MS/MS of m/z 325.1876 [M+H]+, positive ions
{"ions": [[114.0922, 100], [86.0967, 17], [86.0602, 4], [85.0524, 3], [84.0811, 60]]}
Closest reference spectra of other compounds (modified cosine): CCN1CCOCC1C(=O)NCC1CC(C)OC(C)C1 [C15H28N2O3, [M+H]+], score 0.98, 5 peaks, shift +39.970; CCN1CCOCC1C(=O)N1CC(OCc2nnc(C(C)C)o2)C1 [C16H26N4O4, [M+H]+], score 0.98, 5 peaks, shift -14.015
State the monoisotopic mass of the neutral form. 324.1798
Formulas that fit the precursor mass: C15H24N4O4 (+1.8 ppm), C12H25FN4O5 (-1.8 ppm), C18H23F3N2 (-3.1 ppm), C13H29N2O5P (-3.3 ppm), C17H31Cl2F (+5.1 ppm); 25 CHNOPSFCl formulas within 10 ppm
Neutral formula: C15H24N4O4
Formula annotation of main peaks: 114.0922 C6H12NO+; 86.0967 C5H12N+; 84.0811 C5H10N+
Identify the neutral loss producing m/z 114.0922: C9H13N3O3
Determine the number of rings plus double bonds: 6
What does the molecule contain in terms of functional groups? amide; tertiary amine; morpholine
Structure, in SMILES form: CCc1noc(COC2CN(C(=O)C3COCCN3CC)C2)n1
MS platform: Bruker timsTOF Pro 2
Which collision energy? 60 eV
Collision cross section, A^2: 176.4
